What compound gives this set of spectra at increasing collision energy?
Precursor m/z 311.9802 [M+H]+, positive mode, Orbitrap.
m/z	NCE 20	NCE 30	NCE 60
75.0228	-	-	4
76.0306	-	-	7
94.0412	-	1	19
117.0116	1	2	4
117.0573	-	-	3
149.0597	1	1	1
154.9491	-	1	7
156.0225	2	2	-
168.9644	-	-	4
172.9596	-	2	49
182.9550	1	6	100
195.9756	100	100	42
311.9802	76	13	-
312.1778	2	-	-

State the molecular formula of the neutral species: C11H10BrN3OS
Structure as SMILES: c1cc(C(C)=NNC2=NC(=O)CS2)ccc1Br
